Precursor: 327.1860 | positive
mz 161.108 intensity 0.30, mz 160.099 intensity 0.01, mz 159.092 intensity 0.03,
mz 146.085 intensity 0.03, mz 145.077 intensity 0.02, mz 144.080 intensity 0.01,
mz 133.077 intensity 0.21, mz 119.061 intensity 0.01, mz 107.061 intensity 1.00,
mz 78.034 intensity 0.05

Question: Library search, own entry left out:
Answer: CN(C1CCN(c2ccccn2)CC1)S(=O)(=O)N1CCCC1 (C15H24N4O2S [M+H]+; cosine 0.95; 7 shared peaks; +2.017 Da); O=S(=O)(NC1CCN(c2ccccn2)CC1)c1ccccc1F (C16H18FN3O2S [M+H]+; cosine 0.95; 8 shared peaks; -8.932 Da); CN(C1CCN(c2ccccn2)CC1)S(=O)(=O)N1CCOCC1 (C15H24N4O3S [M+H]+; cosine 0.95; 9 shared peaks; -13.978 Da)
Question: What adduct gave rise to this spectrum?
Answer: [M+H]+
Question: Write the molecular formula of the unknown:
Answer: C15H26N4O2S
Question: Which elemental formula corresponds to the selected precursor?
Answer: C15H27N4O2S+
Question: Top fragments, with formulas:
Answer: 161.108 C10H13N2+; 133.077 C8H9N2+; 107.061 C6H7N2+; 78.034 C5H4N+
Question: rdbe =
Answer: 5
Question: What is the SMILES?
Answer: CC(C)N(C)S(=O)(=O)N(C)C1CCN(c2ccccn2)CC1
Question: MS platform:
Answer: Bruker timsTOF Pro 2
Question: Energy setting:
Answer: 40 eV
Question: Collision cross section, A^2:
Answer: 172.2
